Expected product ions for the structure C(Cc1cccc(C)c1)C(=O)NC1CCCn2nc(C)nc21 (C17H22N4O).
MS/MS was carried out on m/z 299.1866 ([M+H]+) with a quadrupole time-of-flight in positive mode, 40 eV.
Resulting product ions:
LARGE (> 30 %): [136.0878]
MEDIUM (5–30 %): [68.0500	105.0706	119.0864	153.1142]
SMALL (≤ 5 %): [69.0452	91.0553	117.0712]
CCS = 166.8
